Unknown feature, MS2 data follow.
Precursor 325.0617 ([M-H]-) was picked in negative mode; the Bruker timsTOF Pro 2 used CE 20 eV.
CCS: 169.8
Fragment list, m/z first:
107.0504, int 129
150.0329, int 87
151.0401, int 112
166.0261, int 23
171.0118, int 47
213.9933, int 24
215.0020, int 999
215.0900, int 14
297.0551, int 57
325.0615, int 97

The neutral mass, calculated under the [M-H]- assumption, is 325.0617 + 1.0073 = 326.0690 Da.
Of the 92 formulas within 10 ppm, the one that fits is C12H14N4O5S (+1.5 ppm, RDBE 8).
Top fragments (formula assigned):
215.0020 C8H7O5S-, loss of C4H6N4
171.0118 C7H7O3S-, loss of C5H6N4O2
151.0401 C8H7O3-, loss of C4H6N4O2S
107.0504 C7H7O-, loss of C5H6N4O4S
Each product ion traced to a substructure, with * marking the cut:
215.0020 *S(=O)(=O)c1cc(C)cc(C(=O)O)c1O
171.0118 *c1cc(C)cc(S(*)(=O)=O)c1O
151.0401 *c1cc(C)cc(C(=O)O)c1O
107.0504 *c1cc(C)cc(*)c1O
Structure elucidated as Cc1cc(C(=O)O)c(O)c(S(=O)(=O)Nc2nnn(C)c2C)c1; its formula is C12H14N4O5S.
